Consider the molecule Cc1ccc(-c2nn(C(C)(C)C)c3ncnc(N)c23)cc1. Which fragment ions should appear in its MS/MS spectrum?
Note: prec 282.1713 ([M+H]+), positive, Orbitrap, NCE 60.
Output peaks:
strong (>30%): 209.0821 [C12H9N4+] 226.1086 [C12H12N5+]
medium (5-30%): 154.0649 155.0602 157.0758 182.0713 184.0869 199.0976
